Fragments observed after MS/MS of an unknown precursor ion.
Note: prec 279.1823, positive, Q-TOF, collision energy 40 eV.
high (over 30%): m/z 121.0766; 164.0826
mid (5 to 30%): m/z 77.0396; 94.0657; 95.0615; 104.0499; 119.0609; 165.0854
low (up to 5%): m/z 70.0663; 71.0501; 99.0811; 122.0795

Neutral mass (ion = [M+H]+): 279.1823 - 1.0073 = 278.1750 Da.
Mass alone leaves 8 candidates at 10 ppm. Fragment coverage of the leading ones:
C14H22N4O2 +2.7 ppm, 97%
C12H27N2O3P -3.3 ppm, 43%
C13H27ClN2O2 -3.9 ppm, 43%
C9H23ClN8 +5.8 ppm, 43%
Fragments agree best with C14H22N4O2, which has 6 rings plus double bonds and a +2.7 ppm error.
Candidate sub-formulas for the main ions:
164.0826 C8H10N3O+, loss of C6H13NO
121.0766 C7H9N2+, loss of C7H14N2O2
104.0499 C7H6N+, loss of C7H17N3O2
95.0615 C5H7N2+, loss of C9H16N2O2
94.0657 C6H8N+, loss of C8H15N3O2
This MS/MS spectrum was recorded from CCOC1CC(NC(=O)NC2CCc3[nH]cnc3C2)C1, which has the formula C14H22N4O2.
